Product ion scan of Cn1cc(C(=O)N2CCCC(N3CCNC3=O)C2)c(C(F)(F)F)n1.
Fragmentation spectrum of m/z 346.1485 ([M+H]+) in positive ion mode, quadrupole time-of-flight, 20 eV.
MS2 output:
346.149 1000 "C14H19F3N5O2+"
326.143 521 "C14H18F2N5O2+"
177.028 236 "C6H4F3N2O+"
196.109 173 "C9H14N3O2+"
260.101 107 "C11H13F3N3O+"
153.103 97 "C8H13N2O+"
152.119 85 "C8H14N3+"
306.136 24 "C14H17FN5O2+"
240.095 20 "C11H12F2N3O+"
